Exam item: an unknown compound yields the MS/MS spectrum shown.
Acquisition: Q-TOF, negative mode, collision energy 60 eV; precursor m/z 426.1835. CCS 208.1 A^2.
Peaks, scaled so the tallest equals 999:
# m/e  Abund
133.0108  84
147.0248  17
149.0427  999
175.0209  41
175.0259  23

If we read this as [M+HCOO]-, the neutral should be 426.1835 - 44.9982 = 381.1853 Da.
Taking C22H27N3OS from the 61 candidates at 10 ppm (-5.7 ppm error, RDBE 11).
The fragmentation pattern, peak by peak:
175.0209 C10H7OS-, loss of C13H21N3O2
149.0427 C9H9S-, loss of C14H19N3O3
133.0108 C8H5S-, loss of C15H23N3O3
Everything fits O=C(NCCC1CCN(c2ccncc2)CC1)C1CCSc2ccccc21, a C22H27N3OS molecule.
